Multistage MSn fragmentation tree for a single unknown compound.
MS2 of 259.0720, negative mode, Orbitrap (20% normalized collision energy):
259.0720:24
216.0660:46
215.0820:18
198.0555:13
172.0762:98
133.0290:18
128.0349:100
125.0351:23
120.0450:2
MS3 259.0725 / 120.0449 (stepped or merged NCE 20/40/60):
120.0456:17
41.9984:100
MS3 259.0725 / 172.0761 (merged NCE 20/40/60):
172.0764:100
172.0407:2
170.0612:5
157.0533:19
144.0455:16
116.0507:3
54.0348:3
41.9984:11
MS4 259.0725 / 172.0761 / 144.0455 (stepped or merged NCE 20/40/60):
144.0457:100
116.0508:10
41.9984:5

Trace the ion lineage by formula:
C13H11N2O4-, minus C6H5NO3 gives C7H6NO-
C13H11N2O4-, minus C2HNO3 gives C11H10NO-, minus C2H4 gives C9H6NO-
- Ionized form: [M-H]-
- Which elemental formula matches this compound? C13H12N2O4
- Propose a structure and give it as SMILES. O=C1CCC(N2C(=O)c3ccccc3C2O)C(=O)N1
